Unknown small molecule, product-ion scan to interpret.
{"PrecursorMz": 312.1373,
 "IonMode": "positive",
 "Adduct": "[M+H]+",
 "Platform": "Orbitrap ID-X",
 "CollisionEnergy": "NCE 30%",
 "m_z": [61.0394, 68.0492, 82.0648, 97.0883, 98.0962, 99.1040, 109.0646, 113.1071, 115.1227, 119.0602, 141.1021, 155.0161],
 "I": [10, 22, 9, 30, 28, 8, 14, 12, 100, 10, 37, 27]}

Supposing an [M+H]+ ion, M works out to 312.1373 - 1.0073 = 311.1300 Da.
Elemental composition C14H21N3O3S (-1.1 ppm, RDBE 6), picked from 17 formulas within 5 ppm.
Observed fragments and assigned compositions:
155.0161 C7H7O2S+, loss of C7H15N3O
141.1021 C7H13N2O+, loss of C7H9NO2S
115.1227 C6H15N2+, loss of C8H7NO3S
98.0962 C6H12N+, loss of C8H10N2O3S
97.0883 C6H11N+, loss of C8H11N2O3S
Verdict: tolazamide, formula C14H21N3O3S, SMILES Cc1ccc(S(=O)(=O)NC(=O)NN2CCCCCC2)cc1.
What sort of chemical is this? Benzene and substituted derivatives / Benzenesulfonamides
